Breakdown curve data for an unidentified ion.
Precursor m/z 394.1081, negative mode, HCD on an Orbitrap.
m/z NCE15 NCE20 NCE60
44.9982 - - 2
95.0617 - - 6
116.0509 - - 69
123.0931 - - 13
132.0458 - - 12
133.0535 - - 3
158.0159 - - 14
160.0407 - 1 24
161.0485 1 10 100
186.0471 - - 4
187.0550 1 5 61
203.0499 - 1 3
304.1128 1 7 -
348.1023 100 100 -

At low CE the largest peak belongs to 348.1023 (C16H18N3O4S-); by high CE, 161.0485 (C9H7NO2-) is largest.
Adduct	[M+HCOO]-
Fragments	348.1023 C16H18N3O4S-, 187.0550 C7H11N2O2S-, 161.0485 C9H7NO2-, 160.0407 C9H6NO2-, 158.0159 C5H6N2O2S-, 132.0458 C8H6NO-, 123.0931 C7H11N2-, 116.0509 C8H6N-
Formula	C16H19N3O4S
Smiles	CCn1nc(C)c(S(=O)(=O)N2CCc3cc(C(=O)O)ccc32)c1C
